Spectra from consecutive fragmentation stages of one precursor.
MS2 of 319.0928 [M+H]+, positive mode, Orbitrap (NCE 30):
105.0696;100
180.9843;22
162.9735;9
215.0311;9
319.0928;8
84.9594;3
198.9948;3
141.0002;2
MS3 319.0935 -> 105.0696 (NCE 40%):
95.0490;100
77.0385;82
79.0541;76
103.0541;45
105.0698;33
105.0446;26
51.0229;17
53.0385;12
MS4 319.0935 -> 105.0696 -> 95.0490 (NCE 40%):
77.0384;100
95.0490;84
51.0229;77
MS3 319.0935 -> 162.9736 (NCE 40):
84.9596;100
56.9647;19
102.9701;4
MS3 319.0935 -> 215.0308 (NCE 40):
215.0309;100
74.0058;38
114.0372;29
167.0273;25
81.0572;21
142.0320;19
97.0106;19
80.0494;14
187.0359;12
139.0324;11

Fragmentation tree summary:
C16H19N2OS2+ -(C8H10N2OS2)-> C8H9+
C16H19N2OS2+ -(C8H8)-> C8H11N2OS2+
formula: C16H18N2OS2
smiles: CSc1nc2c(c(=O)n1CCc1ccccc1)SC(C)C2
